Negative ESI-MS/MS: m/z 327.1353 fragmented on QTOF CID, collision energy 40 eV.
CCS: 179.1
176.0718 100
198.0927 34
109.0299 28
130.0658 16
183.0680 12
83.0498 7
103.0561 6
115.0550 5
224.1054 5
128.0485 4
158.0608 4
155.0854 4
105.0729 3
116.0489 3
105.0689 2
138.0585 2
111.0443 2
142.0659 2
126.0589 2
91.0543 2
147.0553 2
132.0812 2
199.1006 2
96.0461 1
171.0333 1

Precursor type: [M-H]-
Enter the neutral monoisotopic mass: 328.1423
Molecular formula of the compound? C18H20N2O4
Which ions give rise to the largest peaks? 198.0927 C13H12NO-, 176.0718 C10H10NO2-, 130.0658 C9H8N-
Please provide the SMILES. Cc1noc(C)c1C(C)C(=O)N1Cc2ccccc2CC1C(=O)O
Putative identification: 2-[2-(3,5-dimethyl-1,2-oxazol-4-yl)propanoyl]-1,2,3,4-tetrahydroisoquinoline-3-carboxylic acid
